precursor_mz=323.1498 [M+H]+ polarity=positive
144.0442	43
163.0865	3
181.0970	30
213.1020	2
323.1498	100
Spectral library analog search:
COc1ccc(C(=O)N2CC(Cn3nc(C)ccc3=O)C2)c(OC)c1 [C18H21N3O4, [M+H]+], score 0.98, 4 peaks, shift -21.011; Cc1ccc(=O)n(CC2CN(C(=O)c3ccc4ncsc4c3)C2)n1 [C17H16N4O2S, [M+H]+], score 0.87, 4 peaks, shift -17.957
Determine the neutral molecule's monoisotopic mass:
322.1430
Which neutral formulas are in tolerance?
C10H22N6O4S (+0.6 ppm), C18H18N4O2 (-1.4 ppm), C15H27FO2S2 (-3.5 ppm), C12H24Cl2N6 (-4.4 ppm); 21 CHNOPSFCl formulas within 5 ppm
Composition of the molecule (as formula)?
C18H18N4O2
Best-matching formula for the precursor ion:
C18H19N4O2+
Present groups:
amide, benzene ring, indole
Give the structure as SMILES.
Cc1ccc(=O)n(CC2CN(C(=O)c3ccc4cc[nH]c4c3)C2)n1
Instrument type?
Orbitrap ID-X
Energy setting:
NCE 15
